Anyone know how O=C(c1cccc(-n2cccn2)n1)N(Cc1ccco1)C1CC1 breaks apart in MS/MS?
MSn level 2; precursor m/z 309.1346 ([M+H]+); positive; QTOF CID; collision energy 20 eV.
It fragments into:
- +++ [above 30% of base peak]: 81.0336 [C5H5O+]
- ++ [5-30%]: 121.0647 [C8H9O+]; 172.0496 [C9H6N3O+]
- + [below 5%]: 291.1229 [C17H15N4O+]
